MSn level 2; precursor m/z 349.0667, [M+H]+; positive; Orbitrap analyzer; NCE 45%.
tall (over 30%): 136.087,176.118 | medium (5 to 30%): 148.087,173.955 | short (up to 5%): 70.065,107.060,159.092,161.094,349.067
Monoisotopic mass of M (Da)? 348.0586. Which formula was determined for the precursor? C15H18BrN4O+. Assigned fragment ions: 176.118 C10H14N3+, 148.087 C8H10N3+, 136.087 C7H10N3+. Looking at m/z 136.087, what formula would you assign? C7H10N3+. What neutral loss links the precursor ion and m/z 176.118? C5H4BrNO. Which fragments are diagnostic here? 70.065 = pyrrolinium (proline/pyrrolidine immonium). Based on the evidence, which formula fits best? C15H17BrN4O. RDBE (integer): 9. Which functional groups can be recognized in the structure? aniline nitrogen; pyridine; pyrrolidine; pyrimidine; aryl bromide. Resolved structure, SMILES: Cc1ncnc(N2CCC(Oc3ccncc3Br)C2)c1C.
